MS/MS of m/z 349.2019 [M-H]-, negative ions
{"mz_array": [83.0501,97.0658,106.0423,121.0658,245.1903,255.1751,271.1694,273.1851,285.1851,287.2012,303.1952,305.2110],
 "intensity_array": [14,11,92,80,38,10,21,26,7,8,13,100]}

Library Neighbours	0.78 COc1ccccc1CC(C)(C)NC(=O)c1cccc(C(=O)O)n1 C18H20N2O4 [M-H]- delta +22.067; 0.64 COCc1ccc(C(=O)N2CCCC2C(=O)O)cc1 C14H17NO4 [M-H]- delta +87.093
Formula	C20H30O5
Precursor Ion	C20H29O5-
Neutral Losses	CO2 (carbon dioxide) to 305.2110
Smiles	CC1C2=CC(=O)OC2(O)CC2C1C(O)CC1C(C)(CO)CCCC21C
Instrument	Orbitrap ID-X
Collision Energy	60% (normalized)
